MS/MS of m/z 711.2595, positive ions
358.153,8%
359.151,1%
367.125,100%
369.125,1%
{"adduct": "[2M+Na]+", "formula": "C16H19F3N2O3", "instrument": "Bruker timsTOF Pro 2", "collision_energy": "stepped 20/40/60 eV", "ccs": "253.4"}
